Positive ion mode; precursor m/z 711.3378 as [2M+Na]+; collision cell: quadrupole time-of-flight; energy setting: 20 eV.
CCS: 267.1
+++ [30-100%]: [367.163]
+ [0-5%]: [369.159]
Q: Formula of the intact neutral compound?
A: C19H24N2O4
Q: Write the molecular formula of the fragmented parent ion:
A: C38H48N4NaO8+
Q: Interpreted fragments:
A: 367.163 C19H24N2NaO4+
